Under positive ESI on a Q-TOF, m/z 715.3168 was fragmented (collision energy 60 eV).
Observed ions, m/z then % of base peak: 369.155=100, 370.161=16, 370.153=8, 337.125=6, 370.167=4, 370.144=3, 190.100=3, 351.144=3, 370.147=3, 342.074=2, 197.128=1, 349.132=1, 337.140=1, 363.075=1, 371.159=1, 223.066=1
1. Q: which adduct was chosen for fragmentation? [2M+Na]+
2. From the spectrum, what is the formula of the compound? C17H22N4O4
3. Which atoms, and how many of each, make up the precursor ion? C34H44N8NaO8+
4. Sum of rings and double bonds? 9
5. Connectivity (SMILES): COC(=O)NC(C(=O)Nc1cc(-c2ccccc2OC)n[nH]1)C(C)C
